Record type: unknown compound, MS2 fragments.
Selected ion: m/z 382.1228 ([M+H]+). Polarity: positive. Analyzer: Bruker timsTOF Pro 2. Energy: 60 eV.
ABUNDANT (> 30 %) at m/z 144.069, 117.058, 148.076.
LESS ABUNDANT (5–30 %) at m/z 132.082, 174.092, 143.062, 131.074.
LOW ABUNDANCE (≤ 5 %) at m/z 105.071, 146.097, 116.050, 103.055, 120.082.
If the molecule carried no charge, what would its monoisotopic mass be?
381.1147
Which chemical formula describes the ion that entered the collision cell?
C20H20N3O3S+
Can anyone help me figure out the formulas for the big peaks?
148.076 C9H10NO+, 144.069 C9H8N2+, 117.058 C8H7N+
Q: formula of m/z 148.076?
C9H10NO+
What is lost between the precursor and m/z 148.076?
C11H10N2O2S
Give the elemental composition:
C20H19N3O3S
Determine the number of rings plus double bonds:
13
Top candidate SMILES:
CC(=O)N1c2ccc(S(=O)(=O)Nc3cccc4cccnc34)cc2CC1C
